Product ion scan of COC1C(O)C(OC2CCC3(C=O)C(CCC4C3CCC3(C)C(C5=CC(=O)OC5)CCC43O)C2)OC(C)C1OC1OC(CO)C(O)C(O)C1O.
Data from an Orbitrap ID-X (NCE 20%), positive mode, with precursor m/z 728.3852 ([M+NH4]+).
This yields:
85.0281:49[C4H5O2+] 99.0439:17[C5H7O2+] 111.0439:24[C6H7O2+] 129.0544:39[C6H9O3+] 325.2174:16 353.2114:72[C23H29O3+] 371.2223:89[C23H31O4+] 389.2329:100[C23H33O5+]
